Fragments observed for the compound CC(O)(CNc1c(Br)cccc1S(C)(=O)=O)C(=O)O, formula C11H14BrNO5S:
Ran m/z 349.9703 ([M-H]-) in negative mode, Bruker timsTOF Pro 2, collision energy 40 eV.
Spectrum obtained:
# large (>30%)
247.9384 78.9183
# medium (5-30%)
232.9144 184.9475 168.0130 152.9889
# small (<5%)
105.0216 185.9563 89.0255
CCS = 173.4
